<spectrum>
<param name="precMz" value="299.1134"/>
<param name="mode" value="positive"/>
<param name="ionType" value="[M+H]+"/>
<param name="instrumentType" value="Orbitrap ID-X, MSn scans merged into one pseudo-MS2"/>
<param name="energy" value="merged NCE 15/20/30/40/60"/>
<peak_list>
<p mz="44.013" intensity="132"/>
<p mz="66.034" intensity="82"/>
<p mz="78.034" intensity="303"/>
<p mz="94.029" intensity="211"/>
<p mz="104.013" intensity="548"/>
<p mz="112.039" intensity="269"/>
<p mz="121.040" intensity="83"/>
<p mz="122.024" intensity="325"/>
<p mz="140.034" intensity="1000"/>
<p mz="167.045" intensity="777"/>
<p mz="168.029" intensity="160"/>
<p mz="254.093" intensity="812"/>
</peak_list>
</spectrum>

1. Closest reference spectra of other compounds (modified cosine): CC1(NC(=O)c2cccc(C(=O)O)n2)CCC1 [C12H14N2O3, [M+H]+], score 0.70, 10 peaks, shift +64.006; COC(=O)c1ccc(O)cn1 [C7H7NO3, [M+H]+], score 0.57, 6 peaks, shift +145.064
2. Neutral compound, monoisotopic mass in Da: 298.1066
3. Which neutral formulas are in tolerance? C7H15F5N4O3 (-1.0 ppm), C15H14N4O3 (-1.6 ppm), C14H22Cl2F2 (-1.8 ppm), C9H20Cl2N6O (-4.8 ppm); 20 CHNOPSFCl formulas within 5 ppm
4. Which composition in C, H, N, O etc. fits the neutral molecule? C15H14N4O3
5. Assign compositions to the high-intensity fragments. 254.093 C14H12N3O2+; 104.013 C6H2NO+; 78.034 C5H4N+
6. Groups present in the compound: amide; benzene ring; pyridine
7. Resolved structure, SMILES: c1ccc(C(N)=O)nc1C(=O)NC(C(N)=O)c1ccccc1
